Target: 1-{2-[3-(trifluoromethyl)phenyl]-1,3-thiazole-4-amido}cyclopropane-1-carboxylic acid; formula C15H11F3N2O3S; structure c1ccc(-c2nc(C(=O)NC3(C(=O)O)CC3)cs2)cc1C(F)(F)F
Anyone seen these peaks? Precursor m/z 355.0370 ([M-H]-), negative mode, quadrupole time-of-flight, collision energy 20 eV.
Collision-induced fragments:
mz,intensity,formula
140.0171,3,
228.0103,81,
268.0407,16,
311.0464,15,C14H10F3N2OS-
337.0259,3,C15H8F3N2O2S-
355.0371,100,C15H10F3N2O3S-
Collision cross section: 186.6
